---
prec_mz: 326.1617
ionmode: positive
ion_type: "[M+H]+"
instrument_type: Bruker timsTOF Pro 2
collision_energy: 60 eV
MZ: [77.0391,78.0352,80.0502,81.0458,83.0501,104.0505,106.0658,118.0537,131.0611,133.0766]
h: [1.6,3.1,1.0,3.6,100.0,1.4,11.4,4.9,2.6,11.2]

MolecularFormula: C17H19N5O2
Which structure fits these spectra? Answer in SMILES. c1ccn(CC2CCOC2c2nnc(-c3ncccc3CC)o2)n1
Can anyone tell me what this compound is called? 3-ethyl-2-{5-[(2S,3S)-3-[(1H-pyrazol-1-yl)methyl]oxolan-2-yl]-1,3,4-oxadiazol-2-yl}pyridine
